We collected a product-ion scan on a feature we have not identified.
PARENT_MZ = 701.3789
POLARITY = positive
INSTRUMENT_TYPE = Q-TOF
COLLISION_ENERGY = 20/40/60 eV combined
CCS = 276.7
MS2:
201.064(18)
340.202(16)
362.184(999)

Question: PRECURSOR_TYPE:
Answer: [2M+Na]+
Question: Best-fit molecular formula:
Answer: C20H25N3O2
Question: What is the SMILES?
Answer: CCc1n[nH]c(=O)c(C(=O)N(C)C2CCc3ccccc3C2)c1CC
Question: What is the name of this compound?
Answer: 5,6-diethyl-N-methyl-3-oxo-N-(1,2,3,4-tetrahydronaphthalen-2-yl)-2,3-dihydropyridazine-4-carboxamide
